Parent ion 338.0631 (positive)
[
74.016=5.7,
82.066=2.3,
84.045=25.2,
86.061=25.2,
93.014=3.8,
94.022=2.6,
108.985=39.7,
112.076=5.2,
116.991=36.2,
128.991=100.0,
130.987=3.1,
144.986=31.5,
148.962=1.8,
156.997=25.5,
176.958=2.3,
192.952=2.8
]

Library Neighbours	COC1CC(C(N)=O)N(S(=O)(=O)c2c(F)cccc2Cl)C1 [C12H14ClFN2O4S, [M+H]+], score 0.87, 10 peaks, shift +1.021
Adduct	[M+H]+
Neutral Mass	337.0551
Formula	C13H17ClFNO4S
Rdbe	5
Smiles	COCCC1COCCN1S(=O)(=O)c1c(F)cccc1Cl
Instrument	Bruker timsTOF Pro 2
Collision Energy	60 eV
Ccs	160.4
